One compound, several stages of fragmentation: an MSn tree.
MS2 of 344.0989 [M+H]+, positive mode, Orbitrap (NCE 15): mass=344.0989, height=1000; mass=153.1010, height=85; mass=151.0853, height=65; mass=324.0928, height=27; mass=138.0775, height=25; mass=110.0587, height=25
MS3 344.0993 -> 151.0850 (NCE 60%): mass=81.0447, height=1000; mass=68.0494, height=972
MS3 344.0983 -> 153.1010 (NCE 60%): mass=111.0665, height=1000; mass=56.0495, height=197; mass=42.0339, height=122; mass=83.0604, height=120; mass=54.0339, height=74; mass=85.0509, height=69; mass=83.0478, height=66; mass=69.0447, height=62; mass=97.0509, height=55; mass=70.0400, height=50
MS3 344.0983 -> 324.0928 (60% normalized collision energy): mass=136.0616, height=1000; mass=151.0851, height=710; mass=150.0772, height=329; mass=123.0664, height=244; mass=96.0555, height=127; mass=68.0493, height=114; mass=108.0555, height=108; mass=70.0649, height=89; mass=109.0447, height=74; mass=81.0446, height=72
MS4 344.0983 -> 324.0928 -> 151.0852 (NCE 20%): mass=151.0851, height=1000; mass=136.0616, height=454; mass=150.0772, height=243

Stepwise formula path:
C13H16F2N5O2S+ -(C7H7F2O2S)-> C6H9N5+
C13H16F2N5O2S+ -(C7H5F2O2S)-> C6H11N5+
C13H16F2N5O2S+ -(FH)-> C13H15FN5O2S+ -(C7H6FO2S)-> C6H9N5+
Molecular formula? C13H15F2N5O2S. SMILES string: O=S(=O)(c1cccc(C(F)F)c1)N1CCN(c2ncn[nH]2)CC1.
